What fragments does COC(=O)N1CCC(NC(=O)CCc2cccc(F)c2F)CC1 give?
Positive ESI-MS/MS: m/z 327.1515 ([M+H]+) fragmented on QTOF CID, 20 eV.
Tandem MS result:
**ABUNDANT** 127.0874 [C6H11N2O+] 142.0870 [C7H12NO2+] 295.1257 [C15H17F2N2O2+]
**LESS ABUNDANT** 141.0518 [C8H7F2+] 159.1135 [C7H15N2O2+] 186.0731 [C9H10F2NO+] 327.1518 [C16H21F2N2O3+]
**LOW ABUNDANCE** 169.0469 [C9H7F2O+] 252.1198 [C14H16F2NO+]
Ion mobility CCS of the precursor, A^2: 168.9
